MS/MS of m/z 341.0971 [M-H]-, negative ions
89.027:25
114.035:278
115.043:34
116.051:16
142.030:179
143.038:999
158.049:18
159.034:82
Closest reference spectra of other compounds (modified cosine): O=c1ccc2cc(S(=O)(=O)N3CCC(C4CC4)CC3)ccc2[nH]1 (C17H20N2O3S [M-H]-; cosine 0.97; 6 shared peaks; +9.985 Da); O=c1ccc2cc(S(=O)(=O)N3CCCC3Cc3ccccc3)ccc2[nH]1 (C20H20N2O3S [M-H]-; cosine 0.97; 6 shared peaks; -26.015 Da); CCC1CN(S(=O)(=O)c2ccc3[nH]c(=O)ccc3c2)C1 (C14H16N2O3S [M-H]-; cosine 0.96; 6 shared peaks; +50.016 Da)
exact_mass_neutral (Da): 342.1038
Provide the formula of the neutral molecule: C18H18N2O3S
Fragment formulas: 143.038 C9H5NO-, 142.030 C9H4NO-, 115.043 C8H5N-, 114.035 C8H4N-
Can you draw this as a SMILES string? O=c1ccc2cc(S(=O)(=O)NCCCc3ccccc3)ccc2[nH]1
Instrument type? Bruker timsTOF Pro 2
Energy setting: 60 eV
CCS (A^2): 177.9
